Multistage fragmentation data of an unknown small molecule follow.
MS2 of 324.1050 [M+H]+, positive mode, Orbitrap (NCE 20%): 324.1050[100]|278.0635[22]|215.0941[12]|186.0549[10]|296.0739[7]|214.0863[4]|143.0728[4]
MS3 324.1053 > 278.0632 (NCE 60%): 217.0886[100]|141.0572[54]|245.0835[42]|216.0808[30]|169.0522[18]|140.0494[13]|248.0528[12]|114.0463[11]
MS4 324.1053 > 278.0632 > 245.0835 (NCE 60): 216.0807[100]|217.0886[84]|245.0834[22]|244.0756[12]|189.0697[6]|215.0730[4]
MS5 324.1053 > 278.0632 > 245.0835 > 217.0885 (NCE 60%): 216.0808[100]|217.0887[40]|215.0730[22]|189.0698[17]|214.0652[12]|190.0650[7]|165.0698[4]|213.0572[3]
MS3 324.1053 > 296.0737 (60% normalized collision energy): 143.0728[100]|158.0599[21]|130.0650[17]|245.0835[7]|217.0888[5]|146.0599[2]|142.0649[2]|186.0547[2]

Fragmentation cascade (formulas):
C19H18NO2S+ -(C2H6O)-> C17H12NOS+ -(HS)-> C17H11NO+ -(CO)-> C16H11N+
C19H18NO2S+ -(C2H4)-> C17H14NO2S+
{"formula": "C19H17NO2S", "smiles": "CCOC(=O)c1cc2ccccc2nc1CSc1ccccc1"}
